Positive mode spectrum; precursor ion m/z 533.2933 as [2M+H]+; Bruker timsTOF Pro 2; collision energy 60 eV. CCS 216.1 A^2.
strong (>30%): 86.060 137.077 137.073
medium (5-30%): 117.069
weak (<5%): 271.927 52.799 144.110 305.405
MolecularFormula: C14H19FN2O2
Elucidated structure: c1(C(C)NC(=O)C2CC(O)CN2)ccc(C)c(F)c1
Identify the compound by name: N-[1-(3-fluoro-4-methylphenyl)ethyl]-4-hydroxypyrrolidine-2-carboxamide
